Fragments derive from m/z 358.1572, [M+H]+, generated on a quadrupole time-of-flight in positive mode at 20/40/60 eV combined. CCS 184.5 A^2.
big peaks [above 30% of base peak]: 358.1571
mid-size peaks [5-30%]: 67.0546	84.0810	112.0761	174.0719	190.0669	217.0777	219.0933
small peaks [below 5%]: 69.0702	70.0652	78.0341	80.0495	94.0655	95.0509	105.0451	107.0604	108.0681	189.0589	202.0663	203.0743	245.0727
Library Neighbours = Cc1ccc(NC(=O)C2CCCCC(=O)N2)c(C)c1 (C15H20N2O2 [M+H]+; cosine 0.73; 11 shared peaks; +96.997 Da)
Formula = C19H20FN3O3
Fragments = 219.0933 C12H12FN2O+; 217.0777 C12H10FN2O+; 174.0719 C11H9FN+; 112.0761 C6H10NO+; 84.0810 C5H10N+
Smiles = C1CCCC(C(=O)NCc2ccnc(Oc3ccc(F)cc3)c2)NC1=O
Name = N-{[2-(4-fluorophenoxy)pyridin-4-yl]methyl}-7-oxoazepane-2-carboxamide
